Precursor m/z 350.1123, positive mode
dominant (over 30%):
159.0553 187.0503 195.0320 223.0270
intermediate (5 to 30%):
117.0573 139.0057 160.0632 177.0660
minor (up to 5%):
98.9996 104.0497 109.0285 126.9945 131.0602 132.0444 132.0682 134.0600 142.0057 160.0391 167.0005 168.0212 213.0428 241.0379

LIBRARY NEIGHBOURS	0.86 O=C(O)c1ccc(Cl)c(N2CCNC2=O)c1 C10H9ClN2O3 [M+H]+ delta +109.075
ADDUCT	[M+H]+
FORMULA	C14H16ClN7O2
FRAGMENTS	223.0270 C10H8ClN2O2+; 195.0320 C9H8ClN2O+; 187.0503 C10H7N2O2+; 159.0553 C9H7N2O+; 139.0057 C6H4ClN2+; 117.0573 C8H7N+
SMILES	CN(C)c1n[nH]c(NC(=O)c2ccc(Cl)c(N3CCNC3=O)c2)n1
INSTRUMENT	Orbitrap ID-X
COLLISION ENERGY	NCE 60%
